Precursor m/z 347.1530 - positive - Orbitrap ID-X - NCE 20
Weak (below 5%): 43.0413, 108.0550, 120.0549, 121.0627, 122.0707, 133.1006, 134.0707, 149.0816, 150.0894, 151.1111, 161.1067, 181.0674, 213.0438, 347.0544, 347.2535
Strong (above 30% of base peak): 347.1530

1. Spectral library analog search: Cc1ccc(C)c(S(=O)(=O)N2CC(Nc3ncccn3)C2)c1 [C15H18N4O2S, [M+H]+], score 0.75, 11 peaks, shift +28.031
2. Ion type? [M+H]+
3. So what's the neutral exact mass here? 346.1463
4. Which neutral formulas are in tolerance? C16H24ClFN2O3 (-0.6 ppm), C17H22N4O2S (-1.8 ppm), C10H25ClFN6O2P (+2.3 ppm), C9H21ClF2N8O2 (+3.8 ppm), C11H27ClN4O4S (+4.5 ppm); 32 CHNOPSFCl formulas within 5 ppm
5. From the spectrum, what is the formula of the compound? C17H22N4O2S
6. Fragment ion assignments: 134.0707 C7H8N3+, 108.0550 C5H6N3+
7. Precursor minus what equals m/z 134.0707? C10H15NO2S
8. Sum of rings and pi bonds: 9
9. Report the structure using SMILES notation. Cc1cc(C)c(C)c(S(=O)(=O)NC2CN(c3cnccn3)C2)c1C
